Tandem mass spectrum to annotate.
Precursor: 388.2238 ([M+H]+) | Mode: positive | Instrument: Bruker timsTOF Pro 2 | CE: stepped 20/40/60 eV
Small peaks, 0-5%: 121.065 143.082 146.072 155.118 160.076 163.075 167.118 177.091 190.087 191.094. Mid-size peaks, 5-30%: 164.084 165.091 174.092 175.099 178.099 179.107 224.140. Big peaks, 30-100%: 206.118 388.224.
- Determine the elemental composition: C21H29N3O4
- Structure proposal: C1(C(=O)NC2CN(C(=O)CN3CCc4cc(OC)c(OC)cc4C3)C2)CCC1
